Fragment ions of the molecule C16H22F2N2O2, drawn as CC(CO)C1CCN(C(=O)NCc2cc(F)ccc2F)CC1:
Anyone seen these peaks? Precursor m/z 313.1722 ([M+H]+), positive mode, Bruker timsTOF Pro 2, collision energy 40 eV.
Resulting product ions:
strong (>30%): 127.0363 144.1393
medium (5-30%): 84.0813 97.1021 109.1018 126.1289
weak (<5%): 70.0658 81.0709 83.0861 110.0974
